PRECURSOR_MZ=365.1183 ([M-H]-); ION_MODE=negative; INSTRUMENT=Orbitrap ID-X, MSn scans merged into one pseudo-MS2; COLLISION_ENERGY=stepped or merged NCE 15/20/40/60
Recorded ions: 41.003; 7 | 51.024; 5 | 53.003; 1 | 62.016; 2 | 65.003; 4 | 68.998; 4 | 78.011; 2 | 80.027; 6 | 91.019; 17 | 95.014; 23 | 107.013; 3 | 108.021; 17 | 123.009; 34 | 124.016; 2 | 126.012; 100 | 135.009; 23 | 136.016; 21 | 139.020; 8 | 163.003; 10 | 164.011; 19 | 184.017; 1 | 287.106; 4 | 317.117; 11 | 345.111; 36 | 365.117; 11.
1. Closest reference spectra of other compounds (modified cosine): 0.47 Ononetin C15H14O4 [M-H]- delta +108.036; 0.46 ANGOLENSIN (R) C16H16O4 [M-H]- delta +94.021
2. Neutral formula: C22H19FO4
3. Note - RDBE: 13
4. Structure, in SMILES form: Cc1ccccc1-c1cccc(COc2ccc(OCC(=O)O)c(F)c2)c1
